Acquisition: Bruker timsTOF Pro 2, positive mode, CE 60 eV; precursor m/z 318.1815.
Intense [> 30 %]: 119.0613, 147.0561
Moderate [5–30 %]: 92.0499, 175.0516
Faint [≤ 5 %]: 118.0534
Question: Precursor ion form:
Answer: [M+H]+
Question: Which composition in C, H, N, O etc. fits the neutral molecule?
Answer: C17H23N3O3
Question: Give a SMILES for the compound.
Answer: CCOCC1CCCN(C(=O)c2ccc3c(c2)[nH]c(=O)n3C)C1
